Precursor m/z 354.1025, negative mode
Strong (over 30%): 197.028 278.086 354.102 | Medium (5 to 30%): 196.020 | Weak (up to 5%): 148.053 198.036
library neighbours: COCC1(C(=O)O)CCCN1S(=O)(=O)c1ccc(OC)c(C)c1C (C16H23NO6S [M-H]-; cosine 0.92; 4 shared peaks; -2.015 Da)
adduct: [M-H]-
candidate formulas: C16H19ClFN3O3 (-0.3 ppm), C16H21NO6S (+2.3 ppm), C13H23Cl2N3O4 (+9.1 ppm); 85 CHNOPSFCl formulas within 10 ppm
formula: C16H21NO6S
fragments: 278.086 C14H16NO3S-; 197.028 C9H9O3S-
smiles: COCC1(C(=O)O)CCCN1S(=O)(=O)c1ccc2c(c1)CCCO2
instrument: Bruker timsTOF Pro 2
collision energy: 20 eV
ccs: 177.8
